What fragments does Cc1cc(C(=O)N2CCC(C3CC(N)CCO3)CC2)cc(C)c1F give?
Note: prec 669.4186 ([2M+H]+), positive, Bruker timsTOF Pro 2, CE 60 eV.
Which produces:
strong (>30%): 151.0548
medium (5-30%): 77.0383 [C6H5+] 105.0697 [C8H9+]
